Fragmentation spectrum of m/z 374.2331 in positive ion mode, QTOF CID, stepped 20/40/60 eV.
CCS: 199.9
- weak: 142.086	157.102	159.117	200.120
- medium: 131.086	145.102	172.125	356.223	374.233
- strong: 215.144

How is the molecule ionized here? [M+H]+. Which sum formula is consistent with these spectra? C22H31NO4. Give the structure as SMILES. OC(=O)C1(CNC(=O)c2ccc3c(c2)C(C)(C)CCC3(C)C)CCOCC1.
